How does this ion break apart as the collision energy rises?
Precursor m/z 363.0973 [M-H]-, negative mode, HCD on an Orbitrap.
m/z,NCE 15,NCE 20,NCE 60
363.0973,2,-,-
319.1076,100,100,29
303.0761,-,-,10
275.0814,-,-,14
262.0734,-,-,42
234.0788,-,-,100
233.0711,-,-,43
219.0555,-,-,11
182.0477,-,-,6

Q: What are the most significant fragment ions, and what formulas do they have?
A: 319.1076 C19H15N2O3-, 303.0761 C18H11N2O3-, 275.0814 C17H11N2O2-, 233.0711 C15H9N2O-, 219.0555 C14H7N2O-
Q: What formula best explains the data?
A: C20H16N2O5
Q: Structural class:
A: Camptothecins
Q: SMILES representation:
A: CCC1(O)C(=O)OCc2c1cc1n(c2=O)Cc2cc3c(O)cccc3nc2-1
Q: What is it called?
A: 10-Hydroxycamptothecin
